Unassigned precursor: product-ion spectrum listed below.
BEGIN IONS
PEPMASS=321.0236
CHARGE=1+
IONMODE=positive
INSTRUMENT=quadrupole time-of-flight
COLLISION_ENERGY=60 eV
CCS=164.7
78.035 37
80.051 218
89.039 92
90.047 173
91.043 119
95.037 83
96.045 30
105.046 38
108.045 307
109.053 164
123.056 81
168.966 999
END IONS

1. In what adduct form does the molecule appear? [M+H]+
2. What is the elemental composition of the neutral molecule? C14H13BrN2O2
3. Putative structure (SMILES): O=C(Cc1ccc(Br)cc1)NCc1ccc(O)nc1
4. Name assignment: 2-(4-bromophenyl)-N-[(6-hydroxypyridin-3-yl)methyl]acetamide
